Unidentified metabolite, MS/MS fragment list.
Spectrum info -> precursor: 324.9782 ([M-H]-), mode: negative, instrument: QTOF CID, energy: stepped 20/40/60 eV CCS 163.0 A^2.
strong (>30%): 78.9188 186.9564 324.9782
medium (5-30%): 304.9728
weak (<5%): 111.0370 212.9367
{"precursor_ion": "C13H8BrF2N2O-", "neutral_losses": "FH (hydrogen fluoride) to 304.9728", "formula": "C13H9BrF2N2O", "groups": "amide; benzene ring; pyridine; aryl fluoride; aryl bromide", "smiles": "c1(NC(=O)Cc2ccc(Br)c(F)c2)ccncc1F"}
